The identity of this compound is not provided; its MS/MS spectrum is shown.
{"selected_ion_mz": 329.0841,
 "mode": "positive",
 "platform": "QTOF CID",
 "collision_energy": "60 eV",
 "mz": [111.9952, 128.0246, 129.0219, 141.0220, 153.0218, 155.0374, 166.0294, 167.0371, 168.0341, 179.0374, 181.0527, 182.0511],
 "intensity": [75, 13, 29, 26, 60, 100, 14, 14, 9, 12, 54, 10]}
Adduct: [M+H]+
Neutral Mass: 328.0761
Precursor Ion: C13H18ClN4O2S+
Fragments: 155.0374 C7H8ClN2+; 153.0218 C7H6ClN2+; 111.9952 C5H3ClN+
Formula: C13H17ClN4O2S
Smiles: S(CC(N)=O)CC(=O)N1CCN(c2cc(Cl)ccn2)CC1
